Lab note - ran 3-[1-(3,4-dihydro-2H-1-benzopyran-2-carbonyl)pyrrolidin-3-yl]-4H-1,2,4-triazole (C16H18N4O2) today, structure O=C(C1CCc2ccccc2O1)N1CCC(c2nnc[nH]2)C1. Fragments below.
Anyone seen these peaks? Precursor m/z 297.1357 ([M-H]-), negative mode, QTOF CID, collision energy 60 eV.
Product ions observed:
big peaks [above 30% of base peak]: 94.042 [C4H4N3-],108.057 [C5H6N3-],137.084 [C6H9N4-] | mid-size peaks [5-30%]: 107.049 [C7H7O-],135.068 [C6H7N4-],191.093 [C9H11N4O-] | small peaks [below 5%]: 133.066 [C9H9O-]
Collision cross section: 174.6
